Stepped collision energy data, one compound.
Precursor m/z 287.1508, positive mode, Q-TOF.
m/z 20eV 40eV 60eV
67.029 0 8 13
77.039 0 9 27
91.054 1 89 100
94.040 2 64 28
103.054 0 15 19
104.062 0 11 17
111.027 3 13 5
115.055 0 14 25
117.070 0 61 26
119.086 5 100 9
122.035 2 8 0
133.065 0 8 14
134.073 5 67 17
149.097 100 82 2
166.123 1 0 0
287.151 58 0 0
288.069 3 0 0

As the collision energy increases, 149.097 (C10H13O+) gives way to 91.054 (C7H7+) as the dominant ion.
1. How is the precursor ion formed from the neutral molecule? [M+H]+
2. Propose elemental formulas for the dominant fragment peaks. 149.097 C10H13O+, 134.073 C7H8N3+, 133.065 C9H9O+, 119.086 C9H11+, 117.070 C9H9+, 115.055 C9H7+, 104.062 C8H8+, 103.054 C8H7+
3. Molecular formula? C15H18N4O2
4. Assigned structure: c1cnc(N)c(C(=O)NCCc2cc(C)ccc2OC)n1
